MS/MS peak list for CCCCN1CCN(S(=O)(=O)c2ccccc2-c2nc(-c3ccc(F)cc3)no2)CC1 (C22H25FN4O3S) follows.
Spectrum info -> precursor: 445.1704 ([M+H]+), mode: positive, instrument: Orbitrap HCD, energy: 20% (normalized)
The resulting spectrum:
445.170,1.00;99.091,0.09;139.122,0.05;142.146,0.04;141.138,0.04;309.127,0.04;140.130,0.03;303.023,0.03;86.096,0.02
